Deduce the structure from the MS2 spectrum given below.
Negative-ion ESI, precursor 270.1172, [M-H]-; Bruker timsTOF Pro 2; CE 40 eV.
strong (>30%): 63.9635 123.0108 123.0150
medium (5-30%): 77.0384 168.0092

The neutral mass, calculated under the [M-H]- assumption, is 270.1172 + 1.0073 = 271.1245 Da.
Candidates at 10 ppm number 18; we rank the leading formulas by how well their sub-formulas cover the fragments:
C13H21NO3S +1.0 ppm, 91%
C7H22N5O2PS +4.8 ppm, 65%
C10H22FNO4S -3.2 ppm, 63%
Selected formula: C13H21NO3S (error +1.0 ppm, RDBE 4).
Observed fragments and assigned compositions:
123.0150 C6H5NS-, loss of C7H15O3
123.0108 C3H7O3S-, loss of C10H13N
77.0384 C6H5-, loss of C7H15NO3S
63.9635 O2S-, loss of C13H20NO
ID: S(=O)(=O)(CCOC)NC(c1ccccc1)C(C)C  FORMULA: C13H21NO3S
